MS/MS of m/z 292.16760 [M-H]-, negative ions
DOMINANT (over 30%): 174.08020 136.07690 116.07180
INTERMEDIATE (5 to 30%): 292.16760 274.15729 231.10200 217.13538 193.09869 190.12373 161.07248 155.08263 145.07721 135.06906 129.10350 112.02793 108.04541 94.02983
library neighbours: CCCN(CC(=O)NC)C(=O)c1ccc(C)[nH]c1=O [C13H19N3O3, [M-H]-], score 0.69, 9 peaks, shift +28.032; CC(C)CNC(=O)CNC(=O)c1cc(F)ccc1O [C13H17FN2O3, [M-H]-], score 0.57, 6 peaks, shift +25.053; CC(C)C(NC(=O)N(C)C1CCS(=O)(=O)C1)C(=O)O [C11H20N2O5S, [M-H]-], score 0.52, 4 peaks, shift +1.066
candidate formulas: C8H23N9OS (+0.8 ppm), C13H28NO4P (-2.5 ppm), C14H28ClNO3 (-3.1 ppm), C15H23N3O3 (+3.2 ppm), C13H25F2N3S (+3.9 ppm); 6 CHNOPSFCl formulas within 5 ppm
formula: C15H23N3O3
fragments: 193.09869 C10H13N2O2-; 174.08020 C10H10N2O-; 136.07690 C8H10NO-; 129.10350 C6H13N2O-; 112.02793 C4H4N2O2-
groups: amide, pyridine
smiles: c1(C(C)C)ccc(C(=O)NC(C(=O)NC)C(C)C)c(=O)[nH]1
name: (2S)-N,3-dimethyl-2-{[2-oxo-6-(propan-2-yl)-1,2-dihydropyridin-3-yl]formamido}butanamide
instrument: Orbitrap ID-X
collision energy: 45% (normalized)
